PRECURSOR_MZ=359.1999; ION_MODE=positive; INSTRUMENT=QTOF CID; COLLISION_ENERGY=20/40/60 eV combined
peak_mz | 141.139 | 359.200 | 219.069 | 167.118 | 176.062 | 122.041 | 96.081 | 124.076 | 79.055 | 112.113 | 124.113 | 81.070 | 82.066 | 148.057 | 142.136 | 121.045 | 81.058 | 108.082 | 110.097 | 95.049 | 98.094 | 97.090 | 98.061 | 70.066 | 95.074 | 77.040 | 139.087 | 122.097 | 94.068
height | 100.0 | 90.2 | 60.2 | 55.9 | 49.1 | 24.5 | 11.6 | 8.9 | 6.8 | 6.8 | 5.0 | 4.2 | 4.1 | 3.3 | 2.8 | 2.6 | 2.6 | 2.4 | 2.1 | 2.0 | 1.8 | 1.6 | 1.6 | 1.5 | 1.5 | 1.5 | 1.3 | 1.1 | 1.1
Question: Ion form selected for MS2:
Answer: [M+H]+
Question: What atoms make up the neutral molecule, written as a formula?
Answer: C18H23FN6O
Question: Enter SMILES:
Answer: CN1CCC2(CCN(C(=O)NCc3nc(-c4ccc(F)cc4)n[nH]3)C2)C1
Question: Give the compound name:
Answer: N-{[3-(4-fluorophenyl)-1H-1,2,4-triazol-5-yl]methyl}-7-methyl-2,7-diazaspiro[4.4]nonane-2-carboxamide
